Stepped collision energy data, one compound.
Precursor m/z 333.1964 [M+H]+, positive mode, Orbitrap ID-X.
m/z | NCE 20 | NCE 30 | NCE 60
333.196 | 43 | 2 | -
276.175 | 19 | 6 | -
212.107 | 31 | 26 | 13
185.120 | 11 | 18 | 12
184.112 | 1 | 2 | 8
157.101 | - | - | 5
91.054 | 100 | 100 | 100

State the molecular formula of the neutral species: C22H24N2O. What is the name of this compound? N-benzyl-5-(3,4-dimethylphenyl)-N,2-dimethyl-1H-pyrrole-3-carboxamide. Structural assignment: Cc1ccc(-c2cc(C(=O)N(C)Cc3ccccc3)c(C)[nH]2)cc1C.
